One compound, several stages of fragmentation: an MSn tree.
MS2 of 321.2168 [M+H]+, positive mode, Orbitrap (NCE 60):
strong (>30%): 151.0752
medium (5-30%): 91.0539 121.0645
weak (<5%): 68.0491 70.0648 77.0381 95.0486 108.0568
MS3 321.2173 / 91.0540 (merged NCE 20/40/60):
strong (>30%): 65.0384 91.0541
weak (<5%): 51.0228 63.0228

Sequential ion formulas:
C18H29N2O3+, minus C11H22N2O3 gives C7H7+
1. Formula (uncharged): C18H28N2O3
2. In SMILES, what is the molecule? COc1cc(CN2CCC(C(=O)NC(C)(C)C)C2)cc(OC)c1
3. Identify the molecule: N-tert-butyl-1-[(3,5-dimethoxyphenyl)methyl]pyrrolidine-3-carboxamide
